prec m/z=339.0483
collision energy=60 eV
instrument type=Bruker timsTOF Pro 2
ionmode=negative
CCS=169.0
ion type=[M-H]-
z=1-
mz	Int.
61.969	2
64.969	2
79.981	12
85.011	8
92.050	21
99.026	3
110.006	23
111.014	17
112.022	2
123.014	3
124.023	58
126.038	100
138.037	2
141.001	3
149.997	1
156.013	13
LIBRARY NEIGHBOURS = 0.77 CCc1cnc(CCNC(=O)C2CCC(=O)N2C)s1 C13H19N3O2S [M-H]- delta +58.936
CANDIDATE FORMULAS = C14H16N2O4S2 (+1.3 ppm), C8H13ClF4N4O4 (-1.7 ppm), C8H14Cl2N8O3 (-3.0 ppm); 119 CHNOPSFCl formulas within 10 ppm
FORMULA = C14H16N2O4S2
FRAGMENTS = 156.013 C6H6NO2S-, 126.038 C6H8NS-, 124.023 C6H6NS-, 110.006 C5H4NS-, 79.981 H2NO2S-
GROUPS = carboxylic acid; sulfonamide; benzene ring; thiazole
SMILES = CCc1cnc(CCNS(=O)(=O)c2cccc(C(=O)O)c2)s1
